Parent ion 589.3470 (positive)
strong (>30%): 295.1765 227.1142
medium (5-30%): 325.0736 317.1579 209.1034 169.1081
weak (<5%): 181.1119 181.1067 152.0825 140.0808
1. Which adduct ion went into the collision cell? [2M+H]+
2. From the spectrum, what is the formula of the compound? C14H22N4O3
3. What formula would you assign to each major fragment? 295.1765 C14H23N4O3+, 227.1142 C9H15N4O3+, 209.1034 C9H13N4O2+, 169.1081 C7H13N4O+
4. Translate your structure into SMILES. [nH]1[nH]c(=O)nc1C1CCCN(C(=O)COC2CCCC2)C1
5. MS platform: Bruker timsTOF Pro 2
6. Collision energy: stepped 20/40/60 eV
7. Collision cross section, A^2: 233.5
